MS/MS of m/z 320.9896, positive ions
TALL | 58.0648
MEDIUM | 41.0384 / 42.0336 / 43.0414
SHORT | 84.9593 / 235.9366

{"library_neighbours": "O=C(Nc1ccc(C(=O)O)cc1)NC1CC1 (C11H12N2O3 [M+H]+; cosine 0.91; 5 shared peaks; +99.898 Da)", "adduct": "[M+H]+", "formula": "C10H10FIN2O", "fragments": "58.0648 C3H8N+, 43.0414 C2H5N+, 42.0336 C2H4N+, 41.0384 C3H5+", "smiles": "c1(NC(=O)NC2CC2)ccc(I)cc1F", "instrument": "Orbitrap ID-X", "collision_energy": "NCE 60"}
